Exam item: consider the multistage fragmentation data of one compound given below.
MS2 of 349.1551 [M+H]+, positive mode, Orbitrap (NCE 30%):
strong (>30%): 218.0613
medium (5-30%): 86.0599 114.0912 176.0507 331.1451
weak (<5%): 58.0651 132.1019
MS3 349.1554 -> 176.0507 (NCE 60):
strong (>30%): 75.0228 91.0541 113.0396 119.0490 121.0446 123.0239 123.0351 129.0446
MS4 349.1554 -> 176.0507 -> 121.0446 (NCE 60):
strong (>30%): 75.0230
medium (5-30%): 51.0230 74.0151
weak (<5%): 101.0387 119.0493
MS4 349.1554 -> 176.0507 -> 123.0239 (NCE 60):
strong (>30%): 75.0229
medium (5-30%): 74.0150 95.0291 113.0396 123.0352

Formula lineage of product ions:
C18H22FN2O4+ -(C8H15NO3)-> C10H7FNO+ -(C2HNO)-> C8H6F+
Neutral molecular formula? C18H21FN2O4
Structure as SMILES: c1ccc(F)c(-c2cnc(CCC(=O)N3CCOCC3CCO)o2)c1
